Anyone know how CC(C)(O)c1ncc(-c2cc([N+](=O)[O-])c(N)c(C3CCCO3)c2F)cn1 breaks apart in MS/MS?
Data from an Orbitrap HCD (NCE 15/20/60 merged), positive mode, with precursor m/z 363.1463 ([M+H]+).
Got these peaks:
strong (>30%): 254.109 [C15H13FN3+] 345.135 [C17H18FN4O3+]
medium (5-30%): 270.104 [C15H13FN3O+] 299.143 [C17H18FN3O+] 363.146 [C17H20FN4O4+]
weak (<5%): 256.124 [C15H15FN3+] 267.116 [C16H14FN3+] 268.124 [C16H15FN3+] 269.132 [C16H16FN3+] 282.140 [C17H17FN3+] 315.125 [C16H16FN4O2+]
